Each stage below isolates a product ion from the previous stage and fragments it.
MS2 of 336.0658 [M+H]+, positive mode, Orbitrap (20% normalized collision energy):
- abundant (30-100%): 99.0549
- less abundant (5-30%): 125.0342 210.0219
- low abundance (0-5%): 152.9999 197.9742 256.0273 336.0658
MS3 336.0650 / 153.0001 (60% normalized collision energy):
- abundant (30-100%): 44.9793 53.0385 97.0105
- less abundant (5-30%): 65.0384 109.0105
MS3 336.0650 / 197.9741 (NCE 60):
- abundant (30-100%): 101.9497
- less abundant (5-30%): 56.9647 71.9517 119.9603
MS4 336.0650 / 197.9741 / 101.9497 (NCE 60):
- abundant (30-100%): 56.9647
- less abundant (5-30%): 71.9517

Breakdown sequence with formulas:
C14H14N3O5S+, minus C7H9N3O3 gives C7H5O2S+
- Which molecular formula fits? C14H13N3O5S
- Molecular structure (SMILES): c1(NC(=O)C2=C(O)c3ccccc3S(=O)(=O)N2C)cc(C)on1
- Proper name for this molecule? isoxicam
